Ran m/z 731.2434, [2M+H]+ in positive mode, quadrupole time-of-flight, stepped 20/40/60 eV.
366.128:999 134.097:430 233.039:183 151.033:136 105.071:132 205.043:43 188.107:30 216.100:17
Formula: C20H19N3O2S
Fragments: 205.043 C10H9N2OS+; 188.107 C12H14NO+; 151.033 C7H7N2S+; 134.097 C9H12N+; 105.071 C8H9+
Groups: amide, lactam, benzene ring, thiazole
Smiles: O=C(Nc1ccc2scnc2c1)C1CC(=O)N(CCc2ccccc2)C1
